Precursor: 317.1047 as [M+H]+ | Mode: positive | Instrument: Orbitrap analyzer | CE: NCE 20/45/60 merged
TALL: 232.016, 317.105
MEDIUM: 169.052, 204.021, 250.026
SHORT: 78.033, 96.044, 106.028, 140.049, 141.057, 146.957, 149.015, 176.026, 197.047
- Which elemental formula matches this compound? C17H17ClN2O2
- Annotated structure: O=C(c1cccnc1Oc1ccccc1Cl)N1CCCCC1
